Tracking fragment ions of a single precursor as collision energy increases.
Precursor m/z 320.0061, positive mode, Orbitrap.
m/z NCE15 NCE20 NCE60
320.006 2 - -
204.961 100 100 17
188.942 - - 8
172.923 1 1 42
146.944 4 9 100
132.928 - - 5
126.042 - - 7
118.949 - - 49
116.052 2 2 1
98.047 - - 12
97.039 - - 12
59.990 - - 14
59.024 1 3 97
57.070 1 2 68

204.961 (C5H6BrN2O2+) dominates at low energy and 146.944 (C4H4BrO+) at high energy.
By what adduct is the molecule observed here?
[M+H]+
Can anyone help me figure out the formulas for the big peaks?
204.961 C5H6BrN2O2+; 172.923 C5H2BrO2+; 146.944 C4H4BrO+; 118.949 C3H4Br+; 98.047 C4H6N2O+; 97.039 C4H5N2O+; 59.990 CH2NS+; 59.024 CH3N2O+
Composition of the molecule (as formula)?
C10H14BrN3O2S
Structure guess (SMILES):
CC(C)CNC(=S)NNC(=O)c1ccc(Br)o1
